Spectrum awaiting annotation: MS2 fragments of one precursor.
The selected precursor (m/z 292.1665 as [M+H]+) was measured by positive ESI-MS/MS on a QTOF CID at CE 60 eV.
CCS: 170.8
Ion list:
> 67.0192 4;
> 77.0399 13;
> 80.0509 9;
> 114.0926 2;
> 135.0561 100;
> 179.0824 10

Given [M+H]+, one obtains M = 292.1665 - 1.0073 = 291.1592 Da.
The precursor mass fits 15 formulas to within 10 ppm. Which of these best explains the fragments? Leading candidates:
C12H22FN3O4 -0.7 ppm, 100%
C15H21N3O3 +3.2 ppm, 100%
C8H18FN9O2 +8.5 ppm, 100%
Fragment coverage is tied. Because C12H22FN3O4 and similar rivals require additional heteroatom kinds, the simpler C15H21N3O3 is chosen (+3.2 ppm; RDBE 7).
Here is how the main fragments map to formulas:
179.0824 C9H11N2O2+, loss of C6H11NO
135.0561 C7H7N2O+, loss of C8H15NO2
80.0509 C5H6N+, loss of C10H16N2O3
77.0399 C6H5+, loss of C9H17N3O3
67.0192 C4H3O+, loss of C11H19N3O2
Interpreted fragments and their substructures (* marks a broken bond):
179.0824 *C(=O)c1n[nH]c2c1CC(C)OC2C
67.0192 *C1(*)CCCO1
What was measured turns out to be C1COC2(C1)CN(C(=O)c1n[nH]c3c1CC(C)OC3C)C2, i.e. C15H21N3O3.
Record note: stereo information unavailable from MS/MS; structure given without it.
